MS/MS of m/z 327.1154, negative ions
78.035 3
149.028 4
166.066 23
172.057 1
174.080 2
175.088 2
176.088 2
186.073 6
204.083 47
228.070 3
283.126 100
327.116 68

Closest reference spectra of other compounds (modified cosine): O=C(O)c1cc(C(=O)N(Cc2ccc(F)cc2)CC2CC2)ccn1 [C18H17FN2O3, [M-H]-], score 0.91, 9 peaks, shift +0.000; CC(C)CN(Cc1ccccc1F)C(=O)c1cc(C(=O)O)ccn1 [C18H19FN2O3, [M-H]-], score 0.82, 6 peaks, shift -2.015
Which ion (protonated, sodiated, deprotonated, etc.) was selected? [M-H]-
Proposed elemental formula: C18H17FN2O3
Detected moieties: carboxylic acid, amide, benzene ring, pyridine, aryl fluoride
Proposed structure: O=C(O)c1ccnc(C(=O)N(Cc2ccc(F)cc2)CC2CC2)c1
Instrument: Bruker timsTOF Pro 2
Collision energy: 20 eV
CCS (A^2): 183.2
